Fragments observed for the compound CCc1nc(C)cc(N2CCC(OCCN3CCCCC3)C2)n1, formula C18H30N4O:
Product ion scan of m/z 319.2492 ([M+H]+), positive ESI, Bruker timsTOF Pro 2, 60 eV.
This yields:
major (above 30% of base peak): 208.1438,190.1334,150.1024 | moderate (5-30%): 178.1356,122.0832,121.0752,112.1137,94.0650
CCS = 182.3
